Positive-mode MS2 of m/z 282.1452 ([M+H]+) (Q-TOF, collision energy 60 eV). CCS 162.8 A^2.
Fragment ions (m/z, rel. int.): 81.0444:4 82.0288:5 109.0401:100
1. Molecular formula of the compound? C13H19N3O4
2. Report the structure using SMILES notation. n1cc(C(=O)N(CCC(=O)O)CC2CCCO2)cn1C
